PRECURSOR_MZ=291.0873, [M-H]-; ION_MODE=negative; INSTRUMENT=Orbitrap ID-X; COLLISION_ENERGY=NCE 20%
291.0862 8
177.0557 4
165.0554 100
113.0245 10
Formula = C15H16O6
Precursor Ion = C15H15O6-
Fragments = 177.0557 C10H9O3-, 165.0554 C9H9O3-, 113.0245 C5H5O3-
Class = Carbonyl compounds
Np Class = Polyketides; Phloroglucinols
Name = Peniphenone D
Smiles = c1(O)c(C(C)=O)cc(C)c(O)c1CC1=C(O)C(C)OC1=O
Reported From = Penicillium dipodomyicola
